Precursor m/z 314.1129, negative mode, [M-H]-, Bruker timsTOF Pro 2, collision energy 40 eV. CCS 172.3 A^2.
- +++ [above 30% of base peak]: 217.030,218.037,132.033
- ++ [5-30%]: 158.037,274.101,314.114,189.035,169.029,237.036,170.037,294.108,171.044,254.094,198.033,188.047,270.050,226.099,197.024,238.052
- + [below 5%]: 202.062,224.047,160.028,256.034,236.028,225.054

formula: C14H16F3N3O2
smiles: CCCCN(CC(F)(F)F)C(=O)c1ccc2[nH]c(=O)[nH]c2c1
